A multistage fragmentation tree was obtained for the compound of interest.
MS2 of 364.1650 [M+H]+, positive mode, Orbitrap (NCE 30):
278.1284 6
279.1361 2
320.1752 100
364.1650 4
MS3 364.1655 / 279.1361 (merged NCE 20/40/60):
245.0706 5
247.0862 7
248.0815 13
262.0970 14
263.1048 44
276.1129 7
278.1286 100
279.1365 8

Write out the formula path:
C21H22N3O3+, minus C4H5O2 gives C17H17N3O+
- State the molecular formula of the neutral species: C21H21N3O3
- Best-matching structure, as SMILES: CNc1ncc(-c2ccc3c(=O)c(C(=O)O)cn(C4CC4)c3c2C)cc1C
- Record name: Ozenoxacin
